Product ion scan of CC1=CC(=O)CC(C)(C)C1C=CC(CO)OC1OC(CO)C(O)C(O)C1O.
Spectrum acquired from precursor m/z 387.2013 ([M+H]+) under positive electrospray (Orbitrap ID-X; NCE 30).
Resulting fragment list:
59.0489 (12%) "C3H7O+"
107.0853 (29%) "C8H11+"
123.0803 (21%) "C8H11O+"
135.0807 (7%) "C9H11O+"
135.1168 (9%) "C10H15+"
137.0960 (100%) "C9H13O+"
147.1167 (13%) "C11H15+"
149.0960 (9%) "C10H13O+"
153.0910 (10%) "C9H13O2+"
161.1325 (12%) "C12H17+"
189.1273 (11%) "C13H17O+"
207.1375 (7%) "C13H19O2+"
